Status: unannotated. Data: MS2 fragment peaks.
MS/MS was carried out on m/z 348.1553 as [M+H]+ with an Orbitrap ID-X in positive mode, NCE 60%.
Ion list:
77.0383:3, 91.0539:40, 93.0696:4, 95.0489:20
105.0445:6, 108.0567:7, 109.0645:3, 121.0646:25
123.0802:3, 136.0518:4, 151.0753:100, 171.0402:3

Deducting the [M+H]+ adduct from the precursor gives 348.1553 - 1.0073 = 347.1480 Da.
Against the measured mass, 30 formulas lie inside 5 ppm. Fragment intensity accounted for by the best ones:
C17H21N3O5 -0.3 ppm, 100%
C12H22ClN7O3 +2.2 ppm, 100%
C11H22N7O4P +2.7 ppm, 100%
Fragment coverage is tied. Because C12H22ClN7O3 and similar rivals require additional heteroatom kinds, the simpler C17H21N3O5 is chosen (-0.3 ppm; RDBE 9).
Breaking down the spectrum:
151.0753 C9H11O2+, loss of C8H11N3O3
136.0518 C8H8O2+, loss of C9H14N3O3
121.0646 C8H9O+, loss of C9H13N3O4
105.0445 C6H5N2+, loss of C11H17NO5
95.0489 C6H7O+, loss of C11H15N3O4
93.0696 C7H9+, loss of C10H13N3O5
91.0539 C7H7+, loss of C10H15N3O5; benzyl/tropylium
Substructures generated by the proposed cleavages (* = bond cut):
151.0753 *Cc1cc(OC)cc(OC)c1
136.0518 *c1cc(OC)cc(OC)c1
Solution: ethyl 3-{[(3,5-dimethoxybenzyl)amino]carbonyl}-1-methyl-1H-pyrazole-5-carboxylate (C17H21N3O5), SMILES CCOC(=O)c1cc(C(=O)NCc2cc(OC)cc(OC)c2)nn1C.
